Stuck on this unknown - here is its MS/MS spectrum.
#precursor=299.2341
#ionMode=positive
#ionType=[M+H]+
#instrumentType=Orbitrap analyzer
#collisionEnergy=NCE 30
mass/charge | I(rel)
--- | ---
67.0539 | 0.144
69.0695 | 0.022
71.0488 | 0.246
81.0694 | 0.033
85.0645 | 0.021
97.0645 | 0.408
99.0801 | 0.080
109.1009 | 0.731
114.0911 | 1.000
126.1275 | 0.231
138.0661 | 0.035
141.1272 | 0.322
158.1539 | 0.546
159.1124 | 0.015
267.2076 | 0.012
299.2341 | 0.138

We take [M+H]+, so the intact neutral weighs 299.2341 - 1.0073 = 298.2268 Da.
Against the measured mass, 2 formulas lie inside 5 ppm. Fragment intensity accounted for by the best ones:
C16H30N2O3 +4.0 ppm, 99%
C14H27FN6 -4.4 ppm, 30%
The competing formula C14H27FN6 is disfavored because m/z 114.0911, explained by C16H30N2O3 as C6H12NO+, is not a subformula ion of it.
Top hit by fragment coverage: C16H30N2O3 [+4.0 ppm, RDBE 3]
Explained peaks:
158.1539 C9H20NO+, loss of C7H11NO2
141.1272 C9H17O+, loss of C7H14N2O2
114.0911 C6H12NO+, loss of C10H19NO2
109.1009 C8H13+, loss of C8H18N2O3
97.0645 C6H9O+, loss of C10H22N2O2
Proposed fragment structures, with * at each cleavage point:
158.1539 *NC1CC(OC)C1(CC)CC
141.1272 *C1CC(OC)C1(CC)CC
114.0911 *C(N)C1CCOCC1
109.1009 *C1CC(*)C1(CC)CC
The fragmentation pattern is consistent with O1CCC(C(N)C(=O)NC2CC(OC)C2(CC)CC)CC1, formula C16H30N2O3.
